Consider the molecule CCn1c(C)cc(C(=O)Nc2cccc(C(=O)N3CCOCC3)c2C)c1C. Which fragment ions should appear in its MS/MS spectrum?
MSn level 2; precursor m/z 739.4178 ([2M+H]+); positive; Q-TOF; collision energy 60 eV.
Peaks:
Tall	124.113, 150.092, 283.146
Medium	370.211, 284.145
Ion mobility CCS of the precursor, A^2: 285.3
